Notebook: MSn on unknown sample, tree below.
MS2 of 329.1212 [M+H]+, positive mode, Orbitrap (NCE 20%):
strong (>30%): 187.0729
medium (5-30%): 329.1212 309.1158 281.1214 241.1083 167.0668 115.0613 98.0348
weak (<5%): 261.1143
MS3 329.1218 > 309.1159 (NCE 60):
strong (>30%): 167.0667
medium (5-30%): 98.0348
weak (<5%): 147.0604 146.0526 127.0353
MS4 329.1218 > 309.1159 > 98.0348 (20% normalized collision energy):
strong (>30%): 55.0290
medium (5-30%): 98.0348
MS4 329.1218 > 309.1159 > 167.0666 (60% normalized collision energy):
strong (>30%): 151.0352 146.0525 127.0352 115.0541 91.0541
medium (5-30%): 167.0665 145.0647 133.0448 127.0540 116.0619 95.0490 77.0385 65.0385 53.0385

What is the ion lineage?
C14H16F3N4O2+ -(FH)-> C14H15F2N4O2+ -(C11H11F2NO)-> C3H4N3O+
C14H16F3N4O2+ -(FH)-> C14H15F2N4O2+ -(C4H6N4O2)-> C10H9F2+
{"formula": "C14H15F3N4O2", "name": "2-methyl-N-[(5-oxo-4,5-dihydro-1H-1,2,4-triazol-3-yl)methyl]-2-[3-(trifluoromethyl)phenyl]propanamide", "smiles": "CC(C)(C(=O)NCc1n[nH]c(=O)[nH]1)c1cccc(C(F)(F)F)c1"}
